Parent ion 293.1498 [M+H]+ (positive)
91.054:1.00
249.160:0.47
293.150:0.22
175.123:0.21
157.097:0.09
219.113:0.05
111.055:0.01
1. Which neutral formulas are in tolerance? C15H20N2O4 (+0.7 ppm), C10H21ClN6O2 (+3.7 ppm), C9H21N6O3P (+4.3 ppm); 11 CHNOPSFCl formulas within 5 ppm
2. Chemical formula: C15H20N2O4
3. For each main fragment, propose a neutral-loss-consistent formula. 249.160 C14H21N2O2+, 219.113 C12H15N2O2+, 175.123 C11H15N2+, 157.097 C7H13N2O2+, 91.054 C7H7+
4. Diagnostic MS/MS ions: 91.054 = benzyl/tropylium
5. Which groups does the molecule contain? ester; secondary amine; carbamate; benzene ring; piperazine
6. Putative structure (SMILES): CCOC(=O)C1CNCCN1C(=O)OCc1ccccc1
7. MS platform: Orbitrap ID-X
8. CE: NCE 15%
